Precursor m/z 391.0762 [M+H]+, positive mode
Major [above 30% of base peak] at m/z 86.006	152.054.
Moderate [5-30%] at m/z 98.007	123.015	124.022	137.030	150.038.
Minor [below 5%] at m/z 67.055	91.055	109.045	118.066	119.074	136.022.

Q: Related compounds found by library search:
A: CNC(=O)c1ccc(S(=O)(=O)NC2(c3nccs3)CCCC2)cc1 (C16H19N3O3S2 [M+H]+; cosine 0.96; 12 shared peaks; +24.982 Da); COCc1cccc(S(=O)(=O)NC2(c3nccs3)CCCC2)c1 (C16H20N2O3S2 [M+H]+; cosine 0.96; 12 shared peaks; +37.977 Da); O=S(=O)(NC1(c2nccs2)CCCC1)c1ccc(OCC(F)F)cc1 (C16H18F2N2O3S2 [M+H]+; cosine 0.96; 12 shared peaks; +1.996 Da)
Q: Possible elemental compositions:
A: C16H17F3N2O2S2 (+1.5 ppm), C10H19FN4O7S2 (+2.6 ppm), C18H22Cl2FO2P (-7.5 ppm), C10H18Cl2F2N8S (-8.0 ppm); 214 CHNOPSFCl formulas within 10 ppm
Q: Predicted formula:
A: C16H17F3N2O2S2
Q: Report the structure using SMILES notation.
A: n1ccsc1C1(NS(=O)(=O)c2ccc(CC(F)(F)F)cc2)CCCC1
Q: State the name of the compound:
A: N-[1-(1,3-thiazol-2-yl)cyclopentyl]-4-(2,2,2-trifluoroethyl)benzene-1-sulfonamide
Q: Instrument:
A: Bruker timsTOF Pro 2
Q: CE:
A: 60 eV
Q: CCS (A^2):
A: 181.7
